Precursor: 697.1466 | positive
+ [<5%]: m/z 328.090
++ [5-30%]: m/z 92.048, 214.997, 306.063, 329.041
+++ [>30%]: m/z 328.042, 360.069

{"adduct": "[2M+Na]+", "neutral_mass": "337.0784", "formula": "C16H16FNO4S", "precursor_ion": "C32H32F2N2NaO8S2+", "fragments": "92.048 C4H7NNa+", "smiles": "COCc1c(C(=O)N2CCCC2C(=O)O)sc2cccc(F)c12", "instrument": "Bruker timsTOF Pro 2", "collision_energy": "60 eV", "ccs": "246.9"}
